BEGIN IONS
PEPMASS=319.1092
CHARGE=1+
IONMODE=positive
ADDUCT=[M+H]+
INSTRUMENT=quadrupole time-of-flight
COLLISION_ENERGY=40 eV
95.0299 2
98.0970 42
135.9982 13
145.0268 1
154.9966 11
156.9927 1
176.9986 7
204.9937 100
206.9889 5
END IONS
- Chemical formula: C14H17F3N2OS
- Structure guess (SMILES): O=C(NCC1CCNCC1)c1ccccc1SC(F)(F)F
